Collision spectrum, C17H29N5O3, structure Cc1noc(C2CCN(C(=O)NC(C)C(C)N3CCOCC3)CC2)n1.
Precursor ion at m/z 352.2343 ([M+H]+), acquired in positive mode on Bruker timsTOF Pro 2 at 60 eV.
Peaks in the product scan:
strong (>30%): 67.0545 82.0654 83.0242 88.0757 94.0653 142.1231 151.0866 194.0927
